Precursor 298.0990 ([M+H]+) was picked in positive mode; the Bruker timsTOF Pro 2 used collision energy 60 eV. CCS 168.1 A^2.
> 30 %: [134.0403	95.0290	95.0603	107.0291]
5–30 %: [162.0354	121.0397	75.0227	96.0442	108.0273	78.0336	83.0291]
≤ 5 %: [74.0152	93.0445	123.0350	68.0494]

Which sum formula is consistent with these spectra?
C16H12FN3O2
Candidate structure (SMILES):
Cc1onc(-c2ccc(F)cc2)c1C(=O)Nc1ccncc1
